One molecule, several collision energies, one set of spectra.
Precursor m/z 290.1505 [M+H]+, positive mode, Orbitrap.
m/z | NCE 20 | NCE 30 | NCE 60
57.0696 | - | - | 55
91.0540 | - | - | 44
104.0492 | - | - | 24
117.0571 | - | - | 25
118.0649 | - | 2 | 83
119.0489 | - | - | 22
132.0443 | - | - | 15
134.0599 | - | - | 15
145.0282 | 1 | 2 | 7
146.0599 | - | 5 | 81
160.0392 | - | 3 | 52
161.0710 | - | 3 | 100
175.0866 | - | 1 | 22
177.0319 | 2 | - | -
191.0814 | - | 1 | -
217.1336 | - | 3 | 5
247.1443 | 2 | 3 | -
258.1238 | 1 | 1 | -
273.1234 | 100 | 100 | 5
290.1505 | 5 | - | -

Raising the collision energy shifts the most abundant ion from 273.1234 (C15H17N2O3+) to 161.0710 (C9H9N2O+).
Fragments	273.1234 C15H17N2O3+, 175.0866 C10H11N2O+, 161.0710 C9H9N2O+, 160.0392 C9H6NO2+, 146.0599 C9H8NO+, 134.0599 C8H8NO+, 132.0443 C8H6NO+, 119.0489 C8H7O+
Formula	C15H19N3O3
Smiles	Cc1ccc(C(N)=O)cc1N1C(=O)CN(CC(C)C)C1=O
